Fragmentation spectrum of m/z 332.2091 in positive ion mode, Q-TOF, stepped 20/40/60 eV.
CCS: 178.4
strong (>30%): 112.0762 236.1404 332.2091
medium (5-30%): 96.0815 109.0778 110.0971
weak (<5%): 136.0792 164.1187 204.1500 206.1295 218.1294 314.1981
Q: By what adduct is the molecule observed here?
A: [M+H]+
Q: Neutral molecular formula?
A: C17H25N5O2
Q: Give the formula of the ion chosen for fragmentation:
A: C17H26N5O2+
Q: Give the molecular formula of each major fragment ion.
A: 236.1404 C12H18N3O2+; 112.0762 C6H10NO+; 110.0971 C7H12N+; 109.0778 C6H9N2+; 96.0815 C6H10N+
Q: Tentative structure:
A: Cn1nccc1CCN1CCCC(O)(Cc2nc(C3CC3)no2)C1
